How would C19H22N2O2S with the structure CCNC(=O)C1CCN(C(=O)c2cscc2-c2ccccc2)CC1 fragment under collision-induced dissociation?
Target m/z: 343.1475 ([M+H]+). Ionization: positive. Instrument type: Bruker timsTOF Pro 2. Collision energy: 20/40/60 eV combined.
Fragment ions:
**Big peaks (over 30%)** 115.0549,187.0222
**Mid-size peaks (5 to 30%)** 159.0273,343.1481
CCS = 180.7
